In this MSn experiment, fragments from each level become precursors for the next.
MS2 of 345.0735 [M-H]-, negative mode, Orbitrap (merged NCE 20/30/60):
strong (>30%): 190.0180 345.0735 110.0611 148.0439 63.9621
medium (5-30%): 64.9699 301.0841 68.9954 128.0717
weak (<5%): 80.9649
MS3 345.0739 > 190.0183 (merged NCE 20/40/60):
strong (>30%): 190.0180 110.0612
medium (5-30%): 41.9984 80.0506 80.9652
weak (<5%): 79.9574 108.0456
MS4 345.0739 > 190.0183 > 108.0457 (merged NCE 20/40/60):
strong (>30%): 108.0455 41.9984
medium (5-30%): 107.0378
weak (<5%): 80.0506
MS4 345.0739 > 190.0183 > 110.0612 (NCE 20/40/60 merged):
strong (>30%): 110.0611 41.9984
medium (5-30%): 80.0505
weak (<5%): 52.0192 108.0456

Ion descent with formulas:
C11H16F3N2O5S- -(C5H8F3NO)-> C6H8NO4S- -(H2O3S)-> C6H6NO-
C11H16F3N2O5S- -(C5H8F3NO)-> C6H8NO4S- -(O3S)-> C6H8NO-
Provide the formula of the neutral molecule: C11H17F3N2O5S. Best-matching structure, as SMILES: O=C(O)C1CCCN(S(=O)(=O)N2CCC(O)(C(F)(F)F)C2)C1.
